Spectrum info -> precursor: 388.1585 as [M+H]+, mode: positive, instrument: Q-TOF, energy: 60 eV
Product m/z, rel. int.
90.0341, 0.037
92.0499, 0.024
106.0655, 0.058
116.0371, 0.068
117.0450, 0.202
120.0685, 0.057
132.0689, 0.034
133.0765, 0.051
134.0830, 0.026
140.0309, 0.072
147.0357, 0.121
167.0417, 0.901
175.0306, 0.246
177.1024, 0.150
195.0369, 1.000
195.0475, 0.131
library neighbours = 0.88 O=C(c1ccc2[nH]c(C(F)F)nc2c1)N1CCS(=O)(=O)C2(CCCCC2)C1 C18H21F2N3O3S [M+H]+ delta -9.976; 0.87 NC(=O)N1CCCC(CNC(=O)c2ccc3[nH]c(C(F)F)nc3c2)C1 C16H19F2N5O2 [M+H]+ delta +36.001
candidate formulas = C10H21F3N9O2P (+1.1 ppm), C19H19F2N5O2 (+1.4 ppm), C23H27Cl2N (-2.1 ppm); 92 CHNOPSFCl formulas within 10 ppm
formula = C19H19F2N5O2
fragments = 195.0369 C9H5F2N2O+, 175.0306 C9H4FN2O+, 167.0417 C8H5F2N2+
rdbe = 12
smiles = O=C(NCc1cccc(N2CCOCC2)n1)c1ccc2[nH]c(C(F)F)nc2c1
